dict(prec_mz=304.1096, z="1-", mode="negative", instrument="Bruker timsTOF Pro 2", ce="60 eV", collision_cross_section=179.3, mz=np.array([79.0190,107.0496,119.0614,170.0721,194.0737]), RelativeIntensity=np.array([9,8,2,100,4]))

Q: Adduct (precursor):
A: [M-H]-
Q: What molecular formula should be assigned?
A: C18H15N3O2
Q: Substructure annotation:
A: amide, benzene ring, furan, pyrimidine
Q: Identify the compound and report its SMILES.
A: C(=O)(Nc1ccc(-c2ncccn2)cc1)c1ccoc1C1CC1
